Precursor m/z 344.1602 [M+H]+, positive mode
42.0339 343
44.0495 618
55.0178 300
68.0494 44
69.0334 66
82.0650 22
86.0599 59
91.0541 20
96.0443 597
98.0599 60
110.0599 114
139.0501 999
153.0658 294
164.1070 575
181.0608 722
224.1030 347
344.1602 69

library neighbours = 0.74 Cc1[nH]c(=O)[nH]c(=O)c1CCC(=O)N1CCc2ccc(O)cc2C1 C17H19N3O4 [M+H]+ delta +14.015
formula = C18H21N3O4
precursor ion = C18H22N3O4+
fragments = 181.0608 C8H9N2O3+; 139.0501 C6H7N2O2+; 44.0495 C2H6N+
smiles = C1(c2ccccc2)COCCN1C(=O)CCc1c(C)[nH]c(=O)[nH]c1=O
instrument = Orbitrap ID-X, MSn scans merged into one pseudo-MS2
collision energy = merged NCE 15/20/40/60
